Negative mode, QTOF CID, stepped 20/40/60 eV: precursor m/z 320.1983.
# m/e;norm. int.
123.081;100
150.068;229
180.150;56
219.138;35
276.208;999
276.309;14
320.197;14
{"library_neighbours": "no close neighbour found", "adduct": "[M-H]-", "neutral_mass": "321.2052", "candidate_formulas": "C17H27N3O3 (+1.0 ppm), C10H27N9OS (-1.1 ppm), C12H28ClN7O (+3.7 ppm); 15 CHNOPSFCl formulas within 10 ppm", "formula": "C17H27N3O3", "rdbe": "6", "smiles": "CC(C)Cn1ncc(NC(=O)C2(C(=O)O)CCCC2)c1C(C)C"}
